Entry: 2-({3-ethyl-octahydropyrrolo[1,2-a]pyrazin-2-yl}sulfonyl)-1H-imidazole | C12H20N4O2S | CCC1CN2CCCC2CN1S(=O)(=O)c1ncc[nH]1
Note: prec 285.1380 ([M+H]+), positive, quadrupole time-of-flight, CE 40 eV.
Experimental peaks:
82.066:5 84.081:100 96.081:10 124.100:5 124.112:9 125.108:7 138.128:18 151.124:15 153.139:12 155.155:35 217.101:12 285.138:4
